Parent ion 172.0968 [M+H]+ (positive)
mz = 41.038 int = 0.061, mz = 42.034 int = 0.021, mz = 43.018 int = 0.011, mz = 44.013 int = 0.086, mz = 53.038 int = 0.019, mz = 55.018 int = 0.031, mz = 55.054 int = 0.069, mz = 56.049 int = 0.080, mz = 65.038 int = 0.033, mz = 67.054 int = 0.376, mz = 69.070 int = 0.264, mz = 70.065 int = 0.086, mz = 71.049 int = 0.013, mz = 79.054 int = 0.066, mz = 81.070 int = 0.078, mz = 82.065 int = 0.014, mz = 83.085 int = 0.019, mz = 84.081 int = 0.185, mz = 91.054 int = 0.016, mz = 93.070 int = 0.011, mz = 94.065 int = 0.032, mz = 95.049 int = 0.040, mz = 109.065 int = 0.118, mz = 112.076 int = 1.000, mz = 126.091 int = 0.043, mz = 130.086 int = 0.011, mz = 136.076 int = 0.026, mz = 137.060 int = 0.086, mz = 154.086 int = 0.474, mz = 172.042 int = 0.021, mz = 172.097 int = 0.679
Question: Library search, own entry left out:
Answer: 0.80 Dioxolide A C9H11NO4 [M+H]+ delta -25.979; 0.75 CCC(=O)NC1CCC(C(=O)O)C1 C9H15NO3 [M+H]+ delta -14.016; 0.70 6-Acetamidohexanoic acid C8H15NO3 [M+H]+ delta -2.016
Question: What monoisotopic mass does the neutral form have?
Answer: 171.0895
Question: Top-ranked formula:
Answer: C8H13NO3
Question: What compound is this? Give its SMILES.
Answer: O=C(O)CC1CCCCC(=O)N1
Question: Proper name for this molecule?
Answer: 2-(7-oxoazepan-2-yl)acetic acid
Question: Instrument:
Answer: Orbitrap ID-X
Question: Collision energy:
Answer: stepped or merged NCE 20/30/60
